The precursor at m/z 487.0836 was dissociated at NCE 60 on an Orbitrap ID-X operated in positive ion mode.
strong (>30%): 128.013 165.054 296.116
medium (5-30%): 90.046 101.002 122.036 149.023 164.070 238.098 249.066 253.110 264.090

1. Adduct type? [M+H]+
2. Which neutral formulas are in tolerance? C22H19ClN4O5S (-0.3 ppm), C19H23Cl2F3N2O3S (+1.0 ppm), C13H12F6N10O2S (-1.3 ppm), C30H15ClN2O3 (-1.6 ppm), C18H20FN4O7PS (-2.3 ppm); 256 CHNOPSFCl formulas within 5 ppm
3. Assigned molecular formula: C22H19ClN4O5S
4. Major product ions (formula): 249.066 C15H9N2O2+, 101.002 C7HO+, 90.046 C7H6+
5. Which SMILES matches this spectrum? COc1ccc(-c2nnc(-c3ccc(C)c(S(=O)(=O)Nc4ccc(Cl)cn4)c3)o2)cc1OC
6. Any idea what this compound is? N-(5-CHLOROPYRIDIN-2-YL)-5-[5-(3,4-DIMETHOXYPHENYL)-1,3,4-OXADIAZOL-2-YL]-2-METHYLBENZENE-1-SULFONAMIDE
